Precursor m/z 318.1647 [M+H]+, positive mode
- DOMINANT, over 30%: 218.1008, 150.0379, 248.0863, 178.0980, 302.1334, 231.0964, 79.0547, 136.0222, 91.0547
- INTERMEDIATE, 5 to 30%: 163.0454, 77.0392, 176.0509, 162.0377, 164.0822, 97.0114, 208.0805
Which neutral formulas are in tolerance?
C17H23N3OS (+3.9 ppm), C15H25FNO3P (+5.7 ppm), C11H23ClF3N5 (-6.3 ppm), C11H26Cl2FN5 (+7.9 ppm), C19H24ClNO (+8.8 ppm); 29 CHNOPSFCl formulas within 10 ppm
What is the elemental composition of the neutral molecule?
C17H23N3OS
Can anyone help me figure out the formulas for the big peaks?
302.1334 C16H20N3OS+, 248.0863 C12H14N3OS+, 150.0379 C8H8NS+
Connectivity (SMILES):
CCc1n[nH]c(=O)c(-c2nc(C3CCCCC3)cs2)c1CC
Which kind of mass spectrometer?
Bruker timsTOF Pro 2
Energy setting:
60 eV
CCS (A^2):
175.9
